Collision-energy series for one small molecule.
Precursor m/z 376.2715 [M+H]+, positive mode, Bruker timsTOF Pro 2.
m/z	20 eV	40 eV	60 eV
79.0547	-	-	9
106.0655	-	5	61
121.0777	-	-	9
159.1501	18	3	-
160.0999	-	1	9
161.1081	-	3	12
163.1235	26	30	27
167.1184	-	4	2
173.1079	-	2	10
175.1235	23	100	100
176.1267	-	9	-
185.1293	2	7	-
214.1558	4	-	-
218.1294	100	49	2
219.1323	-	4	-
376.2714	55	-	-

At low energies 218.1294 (C12H16N3O+) dominates the spectrum; 175.1235 (C11H15N2+) does so at high energies.
- Deduce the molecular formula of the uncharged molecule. C20H33N5O2
- Output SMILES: Cc1ccc(CNC(=O)N2CCN(CCO)C(C)(C)C2)c(N2CCCC2)n1
- Which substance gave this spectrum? 4-(2-hydroxyethyl)-3,3-dimethyl-N-{[6-methyl-2-(pyrrolidin-1-yl)pyridin-3-yl]methyl}piperazine-1-carboxamide
